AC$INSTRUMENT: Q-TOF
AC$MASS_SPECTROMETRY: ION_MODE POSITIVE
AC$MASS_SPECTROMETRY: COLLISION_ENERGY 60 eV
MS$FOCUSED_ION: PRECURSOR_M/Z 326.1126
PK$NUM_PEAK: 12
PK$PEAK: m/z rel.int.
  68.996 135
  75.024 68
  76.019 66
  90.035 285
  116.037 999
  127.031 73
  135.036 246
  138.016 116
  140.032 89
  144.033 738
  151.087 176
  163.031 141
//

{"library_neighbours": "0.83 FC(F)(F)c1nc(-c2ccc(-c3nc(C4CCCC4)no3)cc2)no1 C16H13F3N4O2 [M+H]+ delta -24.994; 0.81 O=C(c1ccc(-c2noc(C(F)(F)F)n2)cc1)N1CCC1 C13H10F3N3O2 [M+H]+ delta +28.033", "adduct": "[M+H]+", "formula": "C15H14F3N3O2", "precursor_ion": "C15H15F3N3O2+", "fragments": "116.037 C7H4N2+; 68.996 CF3+", "smiles": "C1CC1(C)CNC(=O)c1cccc(-c2noc(C(F)(F)F)n2)c1"}
